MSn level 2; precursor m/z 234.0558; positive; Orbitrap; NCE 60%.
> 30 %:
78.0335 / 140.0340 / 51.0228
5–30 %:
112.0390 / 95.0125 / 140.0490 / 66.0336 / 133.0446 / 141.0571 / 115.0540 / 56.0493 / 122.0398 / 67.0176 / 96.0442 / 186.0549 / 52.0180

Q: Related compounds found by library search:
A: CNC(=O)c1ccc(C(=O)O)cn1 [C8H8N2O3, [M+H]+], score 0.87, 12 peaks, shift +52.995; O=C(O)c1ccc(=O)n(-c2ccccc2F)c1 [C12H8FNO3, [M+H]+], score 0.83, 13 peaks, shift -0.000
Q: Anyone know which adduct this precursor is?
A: [M+H]+
Q: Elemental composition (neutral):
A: C12H8FNO3
Q: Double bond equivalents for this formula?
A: 9
Q: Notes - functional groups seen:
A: carboxylic acid, benzene ring, pyridine, aryl fluoride
Q: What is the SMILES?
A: O=C(O)c1ccc(Oc2ccccc2F)nc1
